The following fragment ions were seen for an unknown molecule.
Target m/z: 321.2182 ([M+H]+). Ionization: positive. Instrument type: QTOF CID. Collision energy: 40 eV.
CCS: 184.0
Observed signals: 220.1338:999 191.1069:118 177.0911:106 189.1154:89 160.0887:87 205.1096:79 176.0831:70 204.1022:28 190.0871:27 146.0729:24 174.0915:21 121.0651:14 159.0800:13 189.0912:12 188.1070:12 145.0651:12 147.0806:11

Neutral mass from [M+H]+: 321.2182 - 1.0073 = 320.2109 Da.
Within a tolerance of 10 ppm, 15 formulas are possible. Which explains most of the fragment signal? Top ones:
C18H28N2O3 +2.9 ppm, 100%
C13H29ClN6O +5.6 ppm, 95%
C12H29N6O2P +6.1 ppm, 79%
C11H25FN8O2 +7.7 ppm, 88%
Fragment-based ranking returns C18H28N2O3; error = +2.9 ppm, RDBE = 6.
Which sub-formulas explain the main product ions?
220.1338 C13H18NO2+, loss of C5H11NO
191.1069 C12H15O2+, loss of C6H14N2O
189.1154 C12H15NO+, loss of C6H14NO2
177.0911 C11H13O2+, loss of C7H16N2O
160.0887 C11H12O+, loss of C7H17N2O2
Here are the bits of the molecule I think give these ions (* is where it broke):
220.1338 *CN1CCc2cc(OC)c(OC)cc2CC1
191.1069 *CCc1cc(OC)c(OC)cc1CC*
Output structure COc1cc2c(cc1OC)CCN(CCC(=O)NC(C)C)CC2, formula C18H28N2O3.
